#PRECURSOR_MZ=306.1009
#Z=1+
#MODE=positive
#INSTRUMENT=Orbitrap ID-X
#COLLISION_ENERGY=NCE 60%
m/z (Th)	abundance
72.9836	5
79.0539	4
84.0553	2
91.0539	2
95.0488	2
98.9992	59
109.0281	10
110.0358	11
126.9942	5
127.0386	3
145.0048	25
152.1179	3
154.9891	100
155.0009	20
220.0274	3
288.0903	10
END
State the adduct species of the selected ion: [M+H]+. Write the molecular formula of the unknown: C15H16ClN3O2. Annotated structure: n1[nH]c(C2CCCC2)cc1NC(=O)c1cc(O)ccc1Cl.
